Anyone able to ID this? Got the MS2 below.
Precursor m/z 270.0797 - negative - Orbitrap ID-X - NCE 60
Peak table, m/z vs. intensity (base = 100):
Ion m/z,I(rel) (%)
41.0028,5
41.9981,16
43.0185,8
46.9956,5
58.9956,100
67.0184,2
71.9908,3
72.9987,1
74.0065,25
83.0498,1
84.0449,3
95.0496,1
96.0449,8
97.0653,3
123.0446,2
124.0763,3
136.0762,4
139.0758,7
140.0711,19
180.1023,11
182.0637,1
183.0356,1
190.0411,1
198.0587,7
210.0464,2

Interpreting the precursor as [M-H]- gives M = 270.0797 + 1.0073, i.e. 271.0870 Da.
5 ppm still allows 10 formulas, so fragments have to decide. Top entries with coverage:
C7H18ClN5O2S 0.0 ppm, 94%
C13H18FNS2 +1.9 ppm, 56%
C10H19F2NOS2 -2.3 ppm, 77%
C12H17NO4S -3.1 ppm, 99%
The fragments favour C12H17NO4S (-3.1 ppm; RDBE 5).
MS2 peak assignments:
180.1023 C10H14NO2-, loss of C2H2O2S
140.0711 C7H10NO2-, loss of C5H6O2S
74.0065 C2H4NS-, loss of C10H12O4
58.9956 C2H3S-, loss of C10H13NO4
41.9981 CNO-, loss of C11H16O3S; cyanate
Parts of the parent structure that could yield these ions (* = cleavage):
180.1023 *CC(C*)NC(=O)C1CC2CCC1O2
140.0711 *NC(=O)C1CC2CCC1O2
Correct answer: C(=O)(O)C1CC(NC(=O)C2CC3CCC2O3)CS1 with formula C12H17NO4S
